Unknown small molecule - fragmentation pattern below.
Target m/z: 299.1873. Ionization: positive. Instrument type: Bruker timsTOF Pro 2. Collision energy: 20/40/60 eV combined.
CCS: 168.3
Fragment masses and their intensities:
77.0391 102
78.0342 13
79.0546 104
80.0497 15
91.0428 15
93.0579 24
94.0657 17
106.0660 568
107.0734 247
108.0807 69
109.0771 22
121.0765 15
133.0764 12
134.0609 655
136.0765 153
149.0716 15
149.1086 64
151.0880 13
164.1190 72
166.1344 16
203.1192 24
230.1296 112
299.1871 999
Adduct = [M+H]+
Formula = C17H22N4O
Smiles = Cc1ccc(C(=O)N2CCCC2c2c(C)n[nH]c2C)c(C)n1
